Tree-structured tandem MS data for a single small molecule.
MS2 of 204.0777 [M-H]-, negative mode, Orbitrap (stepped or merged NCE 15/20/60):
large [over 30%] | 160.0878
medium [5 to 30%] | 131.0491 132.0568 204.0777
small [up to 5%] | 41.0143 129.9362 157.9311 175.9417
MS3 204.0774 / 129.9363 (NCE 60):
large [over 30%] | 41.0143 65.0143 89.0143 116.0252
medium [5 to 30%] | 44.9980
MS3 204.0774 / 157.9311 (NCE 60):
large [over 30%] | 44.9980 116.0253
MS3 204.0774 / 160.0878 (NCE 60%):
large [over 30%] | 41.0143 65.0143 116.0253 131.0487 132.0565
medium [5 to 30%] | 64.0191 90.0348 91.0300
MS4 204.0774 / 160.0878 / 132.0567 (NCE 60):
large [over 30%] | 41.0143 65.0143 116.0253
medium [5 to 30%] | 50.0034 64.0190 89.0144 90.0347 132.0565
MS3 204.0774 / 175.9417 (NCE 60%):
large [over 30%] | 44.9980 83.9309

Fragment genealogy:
C10H10N3O2-, minus CO2 gives C9H10N3-, minus C2H4 gives C7H6N3-
1. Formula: C10H11N3O2
2. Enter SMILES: CCn1ncc2cc(C(=O)O)c(C)nc21
